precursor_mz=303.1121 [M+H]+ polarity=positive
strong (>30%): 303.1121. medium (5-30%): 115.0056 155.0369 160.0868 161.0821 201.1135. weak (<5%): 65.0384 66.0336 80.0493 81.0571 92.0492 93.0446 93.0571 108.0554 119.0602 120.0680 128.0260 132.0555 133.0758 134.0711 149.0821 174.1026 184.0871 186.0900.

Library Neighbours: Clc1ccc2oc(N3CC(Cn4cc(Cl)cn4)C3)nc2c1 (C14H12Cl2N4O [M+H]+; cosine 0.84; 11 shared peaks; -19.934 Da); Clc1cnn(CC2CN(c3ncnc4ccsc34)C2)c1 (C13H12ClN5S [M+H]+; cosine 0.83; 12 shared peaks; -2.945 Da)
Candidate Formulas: C14H15ClN6 (+0.5 ppm), C11H24ClFN2S2 (-1.7 ppm), C19H14N2O2 (-2.3 ppm), C13H25Cl2FS (+3.4 ppm); 25 CHNOPSFCl formulas within 5 ppm
Formula: C14H15ClN6
Rdbe: 10
Smiles: Cc1cc(N2CC(Cn3cc(Cl)cn3)C2)n2nccc2n1
Instrument: Orbitrap ID-X
Collision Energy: stepped or merged NCE 20/45/60
